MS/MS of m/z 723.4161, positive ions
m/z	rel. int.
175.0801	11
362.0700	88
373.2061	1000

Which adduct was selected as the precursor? [2M+Na]+
neutral_monoisotopic_mass: 350.2140
What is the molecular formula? C18H30N4OS
Instrument: Bruker timsTOF Pro 2
Energy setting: 20 eV
Collision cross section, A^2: 255.9
